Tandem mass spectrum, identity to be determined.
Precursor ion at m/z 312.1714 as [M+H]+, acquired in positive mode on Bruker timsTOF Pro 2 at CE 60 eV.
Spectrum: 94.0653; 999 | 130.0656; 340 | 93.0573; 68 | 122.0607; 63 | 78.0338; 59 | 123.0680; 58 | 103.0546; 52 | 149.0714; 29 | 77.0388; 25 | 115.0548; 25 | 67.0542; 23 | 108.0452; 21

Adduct [M+H]+ -> M = 312.1714 - 1.0073 = 311.1641 Da
24 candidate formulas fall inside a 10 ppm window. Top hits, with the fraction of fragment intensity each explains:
C15H22FN3O3 -1.3 ppm, 100%
C18H21N3O2 +2.4 ppm, 100%
C11H18FN9O +7.4 ppm, 100%
C15H25N3O2S -8.4 ppm, 100%
Fragment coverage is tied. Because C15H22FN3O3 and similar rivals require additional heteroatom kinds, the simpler C18H21N3O2 is chosen (+2.4 ppm; RDBE 10).
Diagnostic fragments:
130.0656 C9H8N+, loss of C9H14N2O2
123.0680 C7H9NO+, loss of C11H13N2O
122.0607 C7H8NO+, loss of C11H14N2O
103.0546 C8H7+, loss of C10H15N3O2
94.0653 C6H8N+, loss of C12H14N2O2
93.0573 C6H7N+, loss of C12H15N2O2
78.0338 C5H4N+, loss of C13H18N2O2
Give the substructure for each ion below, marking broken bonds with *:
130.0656 *C1Cc2ccccc2CN1*
123.0680 *Cc1ccn(C)c(=O)c1
122.0607 *Cc1ccn(C)c(=O)c1
103.0546 *Cc1ccccc1C*
So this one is N-methyl-2-[(1-methyl-2-oxo-1,2-dihydropyridin-4-yl)methyl]-1,2,3,4-tetrahydroisoquinoline-3-carboxamide, C18H21N3O2, with SMILES CNC(=O)C1Cc2ccccc2CN1Cc1ccn(C)c(=O)c1.
